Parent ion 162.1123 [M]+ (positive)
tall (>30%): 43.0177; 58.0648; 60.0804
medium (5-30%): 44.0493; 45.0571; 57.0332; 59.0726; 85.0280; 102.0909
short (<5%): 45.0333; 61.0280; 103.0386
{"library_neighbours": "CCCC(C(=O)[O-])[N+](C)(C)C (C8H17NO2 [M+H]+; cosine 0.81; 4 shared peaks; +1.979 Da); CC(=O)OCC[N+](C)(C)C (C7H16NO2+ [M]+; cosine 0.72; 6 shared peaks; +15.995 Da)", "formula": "C7H16NO3+", "class": "Organonitrogen compounds / Quaternary ammonium salts", "np_class": "Fatty acids > Fatty esters", "smiles": "C(C(=O)O)C(O)C[N+](C)(C)C", "name": "L-carnitine", "reported_from": "Homo sapiens, Caenorhabditis elegans", "instrument": "Orbitrap ID-X", "collision_energy": "60% (normalized)"}
